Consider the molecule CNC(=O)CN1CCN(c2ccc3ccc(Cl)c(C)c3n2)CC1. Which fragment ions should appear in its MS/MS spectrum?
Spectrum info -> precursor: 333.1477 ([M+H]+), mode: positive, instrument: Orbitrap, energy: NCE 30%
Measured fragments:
72.044 = 2.4 / 82.065 = 2.3 / 115.087 = 4.1 / 141.102 = 8.0 / 193.053 = 3.8 / 219.069 = 100.0 / 245.084 = 3.2 / 248.095 = 4.8 / 274.111 = 6.5 / 333.148 = 5.2
